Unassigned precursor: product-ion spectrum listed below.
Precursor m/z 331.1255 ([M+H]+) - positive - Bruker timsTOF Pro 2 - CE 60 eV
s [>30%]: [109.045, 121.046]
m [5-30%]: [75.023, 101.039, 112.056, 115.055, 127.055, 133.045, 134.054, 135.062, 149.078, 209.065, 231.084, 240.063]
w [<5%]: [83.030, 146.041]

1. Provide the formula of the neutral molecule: C18H16F2N2O2
2. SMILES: c1cc(NC(=O)C2(c3cccc(F)c3)CCC2)cc(C(N)=O)c1F
3. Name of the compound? 2-fluoro-5-[1-(3-fluorophenyl)cyclobutaneamido]benzamide
